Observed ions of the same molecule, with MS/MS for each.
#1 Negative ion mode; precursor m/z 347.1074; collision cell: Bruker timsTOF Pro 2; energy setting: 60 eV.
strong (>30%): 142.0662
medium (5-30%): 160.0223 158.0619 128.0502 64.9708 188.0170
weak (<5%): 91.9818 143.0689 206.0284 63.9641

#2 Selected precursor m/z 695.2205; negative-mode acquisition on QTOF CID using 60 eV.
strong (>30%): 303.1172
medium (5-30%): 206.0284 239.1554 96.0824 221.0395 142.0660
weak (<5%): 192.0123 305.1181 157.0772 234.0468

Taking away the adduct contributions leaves 348.1147 from 347.1074 as [M-H]-; 348.1139 from 695.2205 as [2M-H]-.
formula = C17H20N2O4S
fragments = from the [M-H]- precursor, 188.0170 C10H6NOS-; 160.0223 C9H6NS-; 142.0662 C10H8N-; 128.0502 C9H6N-; 64.9708 HO2S-
smiles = CCC1C(C(=O)O)CCN1S(=O)(=O)c1c(C)ccc2cccnc12
